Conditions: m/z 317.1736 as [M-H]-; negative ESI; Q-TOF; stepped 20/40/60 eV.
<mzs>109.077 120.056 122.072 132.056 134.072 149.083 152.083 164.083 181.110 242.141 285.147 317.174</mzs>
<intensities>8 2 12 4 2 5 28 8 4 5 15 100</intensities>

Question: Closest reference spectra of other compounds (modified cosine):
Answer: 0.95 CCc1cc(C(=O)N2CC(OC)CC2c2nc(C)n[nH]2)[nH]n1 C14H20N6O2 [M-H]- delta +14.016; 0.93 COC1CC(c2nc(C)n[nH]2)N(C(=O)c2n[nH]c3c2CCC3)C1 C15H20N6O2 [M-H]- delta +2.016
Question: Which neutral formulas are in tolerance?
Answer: C15H22N6O2 (+1.4 ppm), C10H25F3N6S (-1.5 ppm), C19H26O4 (-7.0 ppm); 25 CHNOPSFCl formulas within 10 ppm
Question: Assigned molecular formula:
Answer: C15H22N6O2
Question: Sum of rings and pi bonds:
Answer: 8
Question: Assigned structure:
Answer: COC1CC(c2nc(C)n[nH]2)N(C(=O)c2cc(C(C)C)[nH]n2)C1
